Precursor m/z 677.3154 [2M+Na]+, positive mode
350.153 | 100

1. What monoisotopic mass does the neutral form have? 327.1635
2. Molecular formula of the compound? C20H22FNO2
3. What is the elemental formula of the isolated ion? C40H44F2N2NaO4+
4. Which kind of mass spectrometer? Bruker timsTOF Pro 2
5. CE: 20 eV
6. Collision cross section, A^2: 255.8
